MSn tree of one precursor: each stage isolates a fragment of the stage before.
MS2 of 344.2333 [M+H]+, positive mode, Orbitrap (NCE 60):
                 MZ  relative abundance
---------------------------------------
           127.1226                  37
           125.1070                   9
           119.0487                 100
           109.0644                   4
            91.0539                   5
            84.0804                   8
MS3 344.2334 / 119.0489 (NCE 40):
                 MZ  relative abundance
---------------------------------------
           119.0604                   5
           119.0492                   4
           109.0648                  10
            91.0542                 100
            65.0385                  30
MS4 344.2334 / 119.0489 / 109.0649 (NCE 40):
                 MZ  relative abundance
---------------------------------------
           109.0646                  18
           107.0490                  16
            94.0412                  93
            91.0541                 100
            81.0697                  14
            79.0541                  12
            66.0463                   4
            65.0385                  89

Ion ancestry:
C20H30N3O2+, minus C12H23N3O gives C8H7O+
Question: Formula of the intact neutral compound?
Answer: C20H29N3O2
Question: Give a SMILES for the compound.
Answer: Cc1ccc(C(=O)NC(C(=O)N2CCN3CCCC3C2)C(C)C)cc1
